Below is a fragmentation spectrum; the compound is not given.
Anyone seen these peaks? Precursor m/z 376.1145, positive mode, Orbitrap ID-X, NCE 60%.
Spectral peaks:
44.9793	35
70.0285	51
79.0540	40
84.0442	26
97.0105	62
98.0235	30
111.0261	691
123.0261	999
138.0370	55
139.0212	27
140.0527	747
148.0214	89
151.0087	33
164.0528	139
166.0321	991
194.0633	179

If [M+H]+ is correct, the neutral compound is 376.1145 - 1.0073 = 375.1072 Da.
Tolerance 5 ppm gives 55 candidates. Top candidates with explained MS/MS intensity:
C18H21N3O2S2 -0.8 ppm, 100%
C15H19F2N3O4S +2.1 ppm, 100%
C20H22ClNO2S +3.3 ppm, 100%
Tied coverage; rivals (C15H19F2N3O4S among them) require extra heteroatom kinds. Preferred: C18H21N3O2S2, -0.8 ppm, RDBE 10.
What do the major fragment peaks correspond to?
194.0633 C10H12NOS+, loss of C8H10N2OS
166.0321 C8H8NOS+, loss of C10H14N2OS
140.0527 C7H10NS+, loss of C11H12N2O2S
123.0261 C7H7S+, loss of C11H15N3O2S
111.0261 C6H7S+, loss of C12H15N3O2S
Cleavage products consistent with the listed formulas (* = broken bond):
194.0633 *CCC(=O)N1CCc2sccc2C1
Structure: O=C(CCNC(=O)N1CCc2sccc2C1)N1CCc2sccc2C1 (C18H21N3O2S2).
Other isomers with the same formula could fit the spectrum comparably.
